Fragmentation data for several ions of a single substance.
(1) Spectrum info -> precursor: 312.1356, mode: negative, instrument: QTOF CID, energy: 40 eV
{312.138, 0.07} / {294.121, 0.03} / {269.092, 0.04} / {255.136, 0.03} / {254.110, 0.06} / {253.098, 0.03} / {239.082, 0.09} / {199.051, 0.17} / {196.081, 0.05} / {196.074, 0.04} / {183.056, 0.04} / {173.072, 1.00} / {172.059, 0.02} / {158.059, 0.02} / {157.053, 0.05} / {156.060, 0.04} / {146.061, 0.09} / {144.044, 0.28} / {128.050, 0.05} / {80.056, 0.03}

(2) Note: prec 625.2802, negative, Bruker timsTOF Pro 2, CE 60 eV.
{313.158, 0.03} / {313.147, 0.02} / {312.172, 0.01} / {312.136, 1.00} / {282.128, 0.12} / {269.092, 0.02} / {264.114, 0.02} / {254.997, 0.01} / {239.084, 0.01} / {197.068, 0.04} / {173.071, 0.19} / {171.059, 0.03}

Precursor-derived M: 313.1429 from 312.1356 as [M-H]-, 313.1437 from 625.2802 as [2M-H]-.
Q: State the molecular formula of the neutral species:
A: C17H19N3O3
Q: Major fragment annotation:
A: from the [2M-H]- precursor, 312.136 C17H18N3O3-, 173.071 C10H9N2O-
Q: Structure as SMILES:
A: O=C(NCc1cc(=O)[nH]c2ccccc12)C12CNCC1COC2
Q: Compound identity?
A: rac-(3aR,6aR)-N-[(2-oxo-1,2-dihydroquinolin-4-yl)methyl]-hexahydro-1H-furo[3,4-c]pyrrole-3a-carboxamide
